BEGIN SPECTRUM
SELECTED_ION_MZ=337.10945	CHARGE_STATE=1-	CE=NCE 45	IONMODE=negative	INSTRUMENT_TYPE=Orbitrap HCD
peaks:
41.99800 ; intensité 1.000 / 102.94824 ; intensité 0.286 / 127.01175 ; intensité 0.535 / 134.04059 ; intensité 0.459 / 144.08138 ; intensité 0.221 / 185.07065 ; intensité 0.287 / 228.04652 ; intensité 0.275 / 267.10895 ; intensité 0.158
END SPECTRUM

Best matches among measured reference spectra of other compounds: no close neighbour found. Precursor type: [M-H]-. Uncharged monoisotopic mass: 338.1179. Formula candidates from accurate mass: C9H21ClF2N4O5 (-0.4 ppm), C15H19ClF4N2 (-1.7 ppm), C12H22F4O4S (-2.3 ppm), C18H15FN4O2 (-3.5 ppm), C20H18O5 (+3.9 ppm); 37 CHNOPSFCl formulas within 5 ppm. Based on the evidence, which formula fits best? C18H15FN4O2. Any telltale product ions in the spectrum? 41.99800 = cyanate. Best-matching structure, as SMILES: Cc1ccc(N2C(=O)C3N=NN(c4ccc(F)cc4)C3C2=O)cc1C. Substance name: 5-(3,4-DIMETHYLPHENYL)-1-(4-FLUOROPHENYL)-1H,3AH,4H,5H,6H,6AH-PYRROLO[3,4-D][1,2,3]TRIAZOLE-4,6-DIONE.
